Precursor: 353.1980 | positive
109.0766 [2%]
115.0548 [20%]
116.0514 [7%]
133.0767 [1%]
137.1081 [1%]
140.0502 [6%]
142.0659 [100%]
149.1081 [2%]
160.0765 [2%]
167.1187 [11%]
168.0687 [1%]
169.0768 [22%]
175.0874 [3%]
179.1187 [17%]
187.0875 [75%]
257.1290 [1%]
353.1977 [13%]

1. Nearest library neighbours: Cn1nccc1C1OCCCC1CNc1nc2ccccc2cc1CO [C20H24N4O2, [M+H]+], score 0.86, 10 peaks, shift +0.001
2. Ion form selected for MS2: [M+H]+
3. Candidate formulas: C20H24N4O2 (+2.3 ppm), C19H29ClN2O2 (-2.9 ppm), C12H29ClN8S (-4.9 ppm), C13H29FN6S2 (+8.0 ppm), C14H29ClN4O4 (+8.5 ppm); 40 CHNOPSFCl formulas within 10 ppm
4. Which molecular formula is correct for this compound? C20H24N4O2
5. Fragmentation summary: 187.0875 C11H11N2O+, 179.1187 C10H15N2O+, 169.0768 C11H9N2+, 167.1187 C9H15N2O+, 142.0659 C10H8N+
6. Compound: rac-[2-({[(2R,3S)-2-(1-ethyl-1H-pyrazol-4-yl)oxolan-3-yl]methyl}amino)quinolin-3-yl]methanol
7. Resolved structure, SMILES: OCc1cc2ccccc2nc1NCC1CCOC1c1cnn(CC)c1
8. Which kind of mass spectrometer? Bruker timsTOF Pro 2
9. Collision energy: 20/40/60 eV combined
10. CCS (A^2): 186.6
